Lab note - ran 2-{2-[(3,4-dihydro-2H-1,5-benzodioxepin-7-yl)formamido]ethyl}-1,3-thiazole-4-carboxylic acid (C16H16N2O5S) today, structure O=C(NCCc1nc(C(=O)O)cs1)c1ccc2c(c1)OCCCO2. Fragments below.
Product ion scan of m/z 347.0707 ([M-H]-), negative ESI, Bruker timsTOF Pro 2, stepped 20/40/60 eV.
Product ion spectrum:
S, over 30% at m/z 216.0659,303.0811 [C15H15N2O3S-].
M, 5 to 30% at m/z 192.0663 [C10H10NO3-],347.0685 [C16H15N2O5S-].
W, up to 5% at m/z 149.0612 [C9H9O2-],262.0555.
CCS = 201.2
